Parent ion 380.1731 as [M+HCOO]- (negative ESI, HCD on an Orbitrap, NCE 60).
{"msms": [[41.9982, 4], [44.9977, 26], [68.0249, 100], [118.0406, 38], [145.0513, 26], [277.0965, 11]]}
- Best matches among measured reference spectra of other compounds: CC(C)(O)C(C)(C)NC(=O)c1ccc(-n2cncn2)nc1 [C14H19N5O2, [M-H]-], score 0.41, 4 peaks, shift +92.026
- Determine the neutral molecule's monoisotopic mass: 335.1746
- Which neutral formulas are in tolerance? C11H23ClFN9 (0.0 ppm), C19H21N5O (+0.9 ppm), C16H22FN5O2 (-2.6 ppm); 14 CHNOPSFCl formulas within 5 ppm
- Identify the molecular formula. C19H21N5O
- Index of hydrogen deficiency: 12
- Functional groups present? amide, benzene ring, pyridine
- Top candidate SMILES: CC(C)(C)C(NC(=O)c1ccnc(-n2cncn2)c1)c1ccccc1
